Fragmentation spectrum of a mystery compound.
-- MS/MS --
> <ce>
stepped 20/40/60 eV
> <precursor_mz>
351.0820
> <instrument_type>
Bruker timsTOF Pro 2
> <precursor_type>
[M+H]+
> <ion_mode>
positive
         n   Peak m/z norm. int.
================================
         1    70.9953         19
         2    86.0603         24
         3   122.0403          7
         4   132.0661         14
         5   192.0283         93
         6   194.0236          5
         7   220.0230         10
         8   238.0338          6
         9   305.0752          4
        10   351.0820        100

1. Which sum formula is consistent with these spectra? C16H15FN2O4S
2. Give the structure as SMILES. O=C(O)C1CN(C(=O)Cc2csc(-c3cccc(F)c3)n2)CCO1
